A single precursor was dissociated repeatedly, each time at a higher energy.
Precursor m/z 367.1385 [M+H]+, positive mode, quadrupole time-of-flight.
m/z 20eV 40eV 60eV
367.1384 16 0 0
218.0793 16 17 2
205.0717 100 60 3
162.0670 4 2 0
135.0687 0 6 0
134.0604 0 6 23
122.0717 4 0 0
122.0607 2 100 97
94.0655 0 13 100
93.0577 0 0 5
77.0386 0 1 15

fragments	218.0793 C10H11F3NO+; 134.0604 C8H8NO+; 94.0655 C6H8N+; 77.0386 C6H5+
formula	C17H17F3N4O2
name	4-methyl-N-{[3-(1-methyl-1H-pyrazol-4-yl)-1,2-oxazol-5-yl]methyl}-2-(2,2,2-trifluoroethoxy)aniline
smiles	Cc1ccc(NCc2cc(-c3cnn(C)c3)no2)c(OCC(F)(F)F)c1
